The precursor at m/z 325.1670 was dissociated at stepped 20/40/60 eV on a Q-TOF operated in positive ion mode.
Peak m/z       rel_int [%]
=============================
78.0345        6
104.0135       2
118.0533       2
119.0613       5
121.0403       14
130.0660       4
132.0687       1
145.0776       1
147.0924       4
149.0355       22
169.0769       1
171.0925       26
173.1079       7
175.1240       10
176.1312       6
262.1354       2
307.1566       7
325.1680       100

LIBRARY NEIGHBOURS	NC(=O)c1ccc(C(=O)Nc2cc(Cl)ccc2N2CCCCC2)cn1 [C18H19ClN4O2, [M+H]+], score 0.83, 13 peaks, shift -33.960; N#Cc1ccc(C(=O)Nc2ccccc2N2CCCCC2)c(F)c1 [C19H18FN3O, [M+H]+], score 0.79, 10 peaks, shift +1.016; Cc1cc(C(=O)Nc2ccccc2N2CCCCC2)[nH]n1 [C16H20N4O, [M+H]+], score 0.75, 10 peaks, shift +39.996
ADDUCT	[M+H]+
CANDIDATE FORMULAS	C15H21FN4O3 (-0.1 ppm), C12H26Cl2N6 (+0.4 ppm), C18H20N4O2 (+3.4 ppm), C12H22F2N4O4 (-3.7 ppm); 32 CHNOPSFCl formulas within 10 ppm
FORMULA	C18H20N4O2
FRAGMENTS	175.1240 C11H15N2+; 173.1079 C11H13N2+; 171.0925 C11H11N2+; 149.0355 C7H5N2O2+; 121.0403 C6H5N2O+
RDBE	11
SMILES	NC(=O)c1ccc(C(=O)Nc2ccccc2N2CCCCC2)cn1
NAME	N5-[2-(piperidin-1-yl)phenyl]pyridine-2,5-dicarboxamide
